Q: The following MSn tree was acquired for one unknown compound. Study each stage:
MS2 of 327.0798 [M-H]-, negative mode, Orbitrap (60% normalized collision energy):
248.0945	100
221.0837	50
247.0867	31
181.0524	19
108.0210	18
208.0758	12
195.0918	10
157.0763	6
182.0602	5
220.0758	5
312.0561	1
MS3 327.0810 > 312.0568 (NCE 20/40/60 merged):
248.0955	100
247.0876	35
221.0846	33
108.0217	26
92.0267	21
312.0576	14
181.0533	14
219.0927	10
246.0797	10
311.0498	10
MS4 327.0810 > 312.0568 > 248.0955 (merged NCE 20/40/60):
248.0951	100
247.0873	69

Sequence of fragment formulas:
C17H15N2O3S- -(CH3)-> C16H12N2O3S-
1. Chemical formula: C17H16N2O3S
2. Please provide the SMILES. c1cc(NS(=O)(=O)c2ccc(OC)cc2)ccc1-n1cccc1
